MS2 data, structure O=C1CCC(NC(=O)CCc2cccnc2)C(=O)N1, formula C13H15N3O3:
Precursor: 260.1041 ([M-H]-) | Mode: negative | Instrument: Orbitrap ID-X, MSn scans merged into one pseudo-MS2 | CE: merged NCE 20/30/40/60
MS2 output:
41.998 (52, CNO-), 67.030 (9, C3H3N2-), 82.030 (9, C4H4NO-), 109.041 (48, C5H5N2O-), 127.051 (100, C5H7N2O2-), 260.104 (10, C13H14N3O3-)
